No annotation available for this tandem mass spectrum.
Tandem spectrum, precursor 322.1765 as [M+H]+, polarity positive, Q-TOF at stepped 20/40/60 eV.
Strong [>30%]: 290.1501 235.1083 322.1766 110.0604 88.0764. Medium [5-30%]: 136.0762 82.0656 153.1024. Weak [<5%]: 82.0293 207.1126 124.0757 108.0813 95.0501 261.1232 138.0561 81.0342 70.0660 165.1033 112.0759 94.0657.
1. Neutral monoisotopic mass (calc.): 321.1689
2. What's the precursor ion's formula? C16H24N3O4+
3. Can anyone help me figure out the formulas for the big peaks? 290.1501 C15H20N3O3+, 235.1083 C12H15N2O3+, 110.0604 C6H8NO+
4. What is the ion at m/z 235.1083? C12H15N2O3+
5. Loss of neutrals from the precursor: CH4O (methanol) to 290.1501
6. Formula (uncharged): C16H23N3O4
7. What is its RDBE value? 7
8. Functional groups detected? amide, lactam, methoxy, pyrrolidine
9. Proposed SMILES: COCCN1CC(C(=O)N2CCCC2c2cc(C)no2)CC1=O
